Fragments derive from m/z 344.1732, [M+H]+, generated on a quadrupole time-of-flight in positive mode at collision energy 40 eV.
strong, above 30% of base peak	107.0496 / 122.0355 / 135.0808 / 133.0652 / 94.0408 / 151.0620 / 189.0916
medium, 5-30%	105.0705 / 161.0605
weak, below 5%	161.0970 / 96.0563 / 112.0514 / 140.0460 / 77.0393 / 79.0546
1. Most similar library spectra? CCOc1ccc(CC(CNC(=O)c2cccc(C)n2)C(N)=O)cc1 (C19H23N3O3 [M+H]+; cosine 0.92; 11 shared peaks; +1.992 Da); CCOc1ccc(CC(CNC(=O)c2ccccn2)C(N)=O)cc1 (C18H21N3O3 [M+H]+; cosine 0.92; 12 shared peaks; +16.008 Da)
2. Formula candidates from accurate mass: C10H27ClN7O2P (+2.0 ppm), C9H23ClFN9O2 (+3.5 ppm), C17H21N5O3 (+4.3 ppm); 41 CHNOPSFCl formulas within 10 ppm
3. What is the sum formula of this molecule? C17H21N5O3
4. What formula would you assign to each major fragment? 189.0916 C12H13O2+, 151.0620 C6H7N4O+, 135.0808 C9H11O+, 133.0652 C9H9O+, 122.0355 C5H4N3O+, 107.0496 C7H7O+, 105.0705 C8H9+, 94.0408 C4H4N3+
5. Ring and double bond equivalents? 10
6. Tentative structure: CCOc1ccc(CC(CNC(=O)c2nccnc2N)C(N)=O)cc1
